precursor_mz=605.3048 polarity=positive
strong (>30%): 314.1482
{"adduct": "[2M+Na]+", "formula": "C15H21N3O3", "precursor_ion": "C30H42N6NaO6+", "fragments": "314.1482 C15H21N3NaO3+", "rdbe": "7", "instrument": "Bruker timsTOF Pro 2", "collision_energy": "40 eV", "ccs": "241.0"}
